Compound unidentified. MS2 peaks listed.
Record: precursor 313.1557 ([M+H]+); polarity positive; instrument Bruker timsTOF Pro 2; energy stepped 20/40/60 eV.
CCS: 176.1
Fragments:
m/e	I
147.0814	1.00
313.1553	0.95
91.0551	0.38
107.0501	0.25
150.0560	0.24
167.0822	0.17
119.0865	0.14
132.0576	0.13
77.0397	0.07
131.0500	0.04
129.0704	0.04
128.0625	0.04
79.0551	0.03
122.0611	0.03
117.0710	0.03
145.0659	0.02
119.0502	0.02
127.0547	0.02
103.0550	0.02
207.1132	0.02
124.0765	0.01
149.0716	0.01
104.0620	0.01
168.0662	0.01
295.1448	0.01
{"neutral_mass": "312.1474", "precursor_ion": "C18H21N2O3+", "fragments": "167.0822 C8H11N2O2+, 150.0560 C8H8NO2+, 147.0814 C10H11O+, 107.0501 C7H7O+, 91.0551 C7H7+", "diagnostic_ions": "91.0551 = benzyl/tropylium; 77.0397 = phenyl", "formula": "C18H20N2O3", "rdbe": "10", "groups": "amide; benzene ring", "smiles": "O=C(NC1CCc2ccccc2OC1)c1noc2c1CCCC2"}
